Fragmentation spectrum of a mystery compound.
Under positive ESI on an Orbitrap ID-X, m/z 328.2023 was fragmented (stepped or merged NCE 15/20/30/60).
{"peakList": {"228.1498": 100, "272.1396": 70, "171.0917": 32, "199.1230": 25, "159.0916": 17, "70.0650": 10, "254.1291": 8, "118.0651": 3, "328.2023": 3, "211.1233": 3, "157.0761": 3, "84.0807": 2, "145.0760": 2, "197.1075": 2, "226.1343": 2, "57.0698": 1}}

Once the [M+H]+ adduct is accounted for, M = 328.2023 - 1.0073 = 327.1950 Da.
My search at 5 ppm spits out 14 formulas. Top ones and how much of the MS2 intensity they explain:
C11H27ClFN7O +0.2 ppm, 33%
C10H27FN7O2P +0.7 ppm, 91%
C12H25N9S -1.0 ppm, 38%
C19H25N3O2 +1.1 ppm, 100%
C9H23F2N9O2 +2.3 ppm, 96%
The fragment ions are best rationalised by C19H25N3O2 (delta +1.1 ppm, RDBE 9).
Fragment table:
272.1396 C15H18N3O2+, loss of butene (C4H8)
254.1291 C15H16N3O+, loss of C4H10O
228.1498 C14H18N3+, loss of a Boc group, as isobutene + CO2 (C5H8O2)
199.1230 C13H15N2+, loss of C6H11NO2
171.0917 C11H11N2+, loss of C8H15NO2
159.0916 C10H11N2+, loss of C9H15NO2
118.0651 C8H8N+, loss of C11H18N2O2
70.0650 C4H8N+, loss of C15H18N2O2
For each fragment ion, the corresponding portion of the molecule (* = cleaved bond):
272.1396 *OC(=O)N1CCCC(c2ncc(-c3ccccc3)[nH]2)C1
254.1291 *C(=O)N1CCCC(c2ncc(-c3ccccc3)[nH]2)C1
228.1498 *N1CCCC(c2ncc(-c3ccccc3)[nH]2)C1
159.0916 *C(*)c1ncc(-c2ccccc2)[nH]1
The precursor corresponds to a C19H25N3O2 species with structure CC(C)(C)OC(=O)N1CCCC(c2ncc(-c3ccccc3)[nH]2)C1.
